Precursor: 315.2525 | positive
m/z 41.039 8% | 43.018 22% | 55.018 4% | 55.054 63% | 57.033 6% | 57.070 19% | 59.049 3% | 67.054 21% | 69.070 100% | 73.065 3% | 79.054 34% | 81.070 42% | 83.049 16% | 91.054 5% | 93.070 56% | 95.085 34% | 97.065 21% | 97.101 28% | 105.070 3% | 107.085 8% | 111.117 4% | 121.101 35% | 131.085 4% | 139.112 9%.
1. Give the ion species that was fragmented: [M+H]+
2. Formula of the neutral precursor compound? C18H34O4
3. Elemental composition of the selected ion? C18H35O4+
4. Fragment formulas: 121.101 C9H13+, 93.070 C7H9+, 81.070 C6H9+, 69.070 C5H9+, 55.054 C4H7+
5. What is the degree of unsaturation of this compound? 2
6. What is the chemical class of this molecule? Fatty acid esters
7. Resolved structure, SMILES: C(CC)COC(=O)CCCCCCCCC(=O)OCCCC
8. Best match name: Dibutyl sebacate
9. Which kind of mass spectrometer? Orbitrap ID-X
10. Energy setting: NCE 60%
